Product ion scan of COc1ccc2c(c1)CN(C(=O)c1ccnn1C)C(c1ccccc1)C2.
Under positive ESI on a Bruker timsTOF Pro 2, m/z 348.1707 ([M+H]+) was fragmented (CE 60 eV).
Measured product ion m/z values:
115.055 (100, C9H7+), 165.070 (42, C13H9+), 91.055 (36, C7H7+), 109.040 (32, C5H5N2O+), 145.065 (27, C10H9O+), 191.086 (27, C15H11+), 208.088 (21, C13H10N3+), 121.065 (20, C8H9O+), 132.045 (19, C8H6NO+), 192.093 (19, C15H12+), 207.081 (16, C15H11O+), 179.085 (14, C14H11+)
